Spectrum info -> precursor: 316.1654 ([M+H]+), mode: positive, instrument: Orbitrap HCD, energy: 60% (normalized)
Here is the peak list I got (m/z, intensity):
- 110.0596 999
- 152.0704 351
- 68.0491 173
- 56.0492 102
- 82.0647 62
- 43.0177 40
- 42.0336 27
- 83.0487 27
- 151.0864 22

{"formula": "C17H21N3O3", "name": "3-(3,5-dimethyl-1,2-oxazol-4-yl)-1-{3-[(2-methylpyridin-4-yl)oxy]azetidin-1-yl}propan-1-one", "smiles": "Cc1onc(C)c1CCC(=O)N1CC(Oc2ccnc(C)c2)C1"}
